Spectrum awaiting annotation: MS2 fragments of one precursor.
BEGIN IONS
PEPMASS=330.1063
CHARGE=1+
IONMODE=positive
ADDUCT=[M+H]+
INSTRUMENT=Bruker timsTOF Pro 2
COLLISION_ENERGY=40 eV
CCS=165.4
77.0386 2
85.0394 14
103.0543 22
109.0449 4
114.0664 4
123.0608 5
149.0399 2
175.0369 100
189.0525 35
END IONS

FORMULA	C14H14F3N3O3
SMILES	Cc1noc(CNC(=O)CCc2ccc(OC(F)(F)F)cc2)n1
NAME	N-[(3-methyl-1,2,4-oxadiazol-5-yl)methyl]-3-[4-(trifluoromethoxy)phenyl]propanamide
